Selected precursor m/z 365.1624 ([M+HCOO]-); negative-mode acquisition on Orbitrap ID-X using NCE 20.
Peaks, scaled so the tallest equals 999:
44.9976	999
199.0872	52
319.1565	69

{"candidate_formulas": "C19H20N4O (+1.5 ppm), C15H25FO6 (+2.1 ppm), C17H25N2O2P (-3.6 ppm); 16 CHNOPSFCl formulas within 5 ppm", "formula": "C19H20N4O", "fragments": "319.1565 C19H19N4O-, 199.0872 C12H11N2O-", "rdbe": "12", "smiles": "O=C(NCc1cccc2ccccc12)NC1CCn2nccc2C1"}
